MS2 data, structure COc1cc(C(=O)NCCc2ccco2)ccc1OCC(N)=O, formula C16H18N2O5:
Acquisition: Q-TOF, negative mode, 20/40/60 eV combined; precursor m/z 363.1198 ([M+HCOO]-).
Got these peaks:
Mass  RA  Annotation
163.0275  13  C8H5NO3-
163.0528  2  C8H7N2O2-
178.0500  20  C9H8NO3-
244.0851  24
245.0712  8
259.1119  5
260.0938  21  C14H14NO4-
317.1145  100  C16H17N2O5-
CCS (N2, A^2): 189.2
